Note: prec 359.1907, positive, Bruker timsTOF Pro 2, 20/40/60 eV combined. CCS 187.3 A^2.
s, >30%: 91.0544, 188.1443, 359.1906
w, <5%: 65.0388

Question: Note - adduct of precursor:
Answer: [M+H]+
Question: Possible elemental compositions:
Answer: C19H32ClO2P (+1.6 ppm), C19H26N4OS (+1.9 ppm), C18H31ClN2OS (-3.2 ppm), C16H22N8O2 (-8.8 ppm); 56 CHNOPSFCl formulas within 10 ppm
Question: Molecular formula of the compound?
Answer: C19H26N4OS
Question: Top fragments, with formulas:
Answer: 188.1443 C13H18N+, 91.0544 C7H7+
Question: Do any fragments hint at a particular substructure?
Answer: 91.0544 = benzyl/tropylium
Question: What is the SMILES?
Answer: CC1CC(N(C)C(=O)c2csc(CN)n2)CCN1Cc1ccccc1
